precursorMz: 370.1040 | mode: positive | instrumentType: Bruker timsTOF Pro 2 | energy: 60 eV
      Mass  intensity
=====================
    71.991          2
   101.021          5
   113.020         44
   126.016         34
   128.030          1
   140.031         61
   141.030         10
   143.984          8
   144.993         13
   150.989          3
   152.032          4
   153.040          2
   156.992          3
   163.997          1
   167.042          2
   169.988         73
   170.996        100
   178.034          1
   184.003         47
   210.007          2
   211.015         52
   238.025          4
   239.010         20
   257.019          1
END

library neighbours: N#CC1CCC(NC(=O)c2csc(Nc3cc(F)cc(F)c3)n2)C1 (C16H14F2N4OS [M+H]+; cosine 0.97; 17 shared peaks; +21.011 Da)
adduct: [M+H]+
formula: C16H17F2N3O3S
fragments: 239.010 C10H5F2N2OS+, 126.016 C6H2F2N+, 113.020 C6H3F2+
smiles: Fc1cc(F)cc(Nc2nc(C(=O)N3CCOC(COC)C3)cs2)c1
